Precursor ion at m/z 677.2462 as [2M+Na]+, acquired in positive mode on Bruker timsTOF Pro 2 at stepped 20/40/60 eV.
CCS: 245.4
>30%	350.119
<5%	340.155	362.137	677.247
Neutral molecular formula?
C16H19F2NO4
Report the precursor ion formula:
C32H38F4N2NaO8+
